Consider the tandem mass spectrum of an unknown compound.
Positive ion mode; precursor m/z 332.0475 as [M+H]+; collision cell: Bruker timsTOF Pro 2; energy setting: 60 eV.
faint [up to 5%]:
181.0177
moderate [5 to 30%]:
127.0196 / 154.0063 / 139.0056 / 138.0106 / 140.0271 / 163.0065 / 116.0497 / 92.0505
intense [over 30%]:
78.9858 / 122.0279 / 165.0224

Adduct [M+H]+ -> M = 332.0475 - 1.0073 = 331.0402 Da
93 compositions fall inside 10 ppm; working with C12H14ClN3O4S (+2.6 ppm; RDBE 7).
Explained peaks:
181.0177 C8H6ClN2O+, loss of C4H9NO3S
154.0063 C5H4N3OS+, loss of C7H11ClO3
122.0279 C3H8NO2S+, loss of C9H7ClN2O2
78.9858 CH3O2S+, loss of C11H12ClN3O2
Structural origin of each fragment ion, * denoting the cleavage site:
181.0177 *c1nc(-c2cccc(Cl)c2*)no1
122.0279 *CN(C)S(C)(=O)=O
78.9858 *S(C)(=O)=O
Pretty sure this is COc1c(Cl)cccc1-c1noc(CN(C)S(C)(=O)=O)n1 - formula checks out as C12H14ClN3O4S.
